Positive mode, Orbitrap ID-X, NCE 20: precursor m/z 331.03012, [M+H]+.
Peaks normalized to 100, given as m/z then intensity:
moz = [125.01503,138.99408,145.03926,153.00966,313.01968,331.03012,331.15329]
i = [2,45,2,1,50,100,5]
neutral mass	330.0230
precursor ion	C16H12ClN2O2S+
fragments	313.01968 C16H10ClN2OS+; 138.99408 C7H4ClO+
neutral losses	H2O (water) to 313.01968
formula	C16H11ClN2O2S
rdbe	12
groups	ketone; thioether; benzene ring; pyrimidine; aryl chloride
smiles	c1(Cl)ccc(C(=O)CSc2nc(=O)c3ccccc3[nH]2)cc1
